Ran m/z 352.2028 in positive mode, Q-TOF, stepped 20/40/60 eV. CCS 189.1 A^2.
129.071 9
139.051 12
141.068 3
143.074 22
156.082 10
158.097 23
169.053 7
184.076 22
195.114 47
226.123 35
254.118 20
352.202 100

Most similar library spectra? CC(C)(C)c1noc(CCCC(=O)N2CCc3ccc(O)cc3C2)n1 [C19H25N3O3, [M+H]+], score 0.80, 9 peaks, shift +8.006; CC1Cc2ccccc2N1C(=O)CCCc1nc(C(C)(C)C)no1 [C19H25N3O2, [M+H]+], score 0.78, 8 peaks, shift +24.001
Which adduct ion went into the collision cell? [M+H]+
Write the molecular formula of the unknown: C21H25N3O2
Precursor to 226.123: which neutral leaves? C6H10N2O
List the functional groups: amide, benzene ring
What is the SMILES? CN(C(=O)CCCc1nc(C(C)(C)C)no1)c1cccc2ccccc12
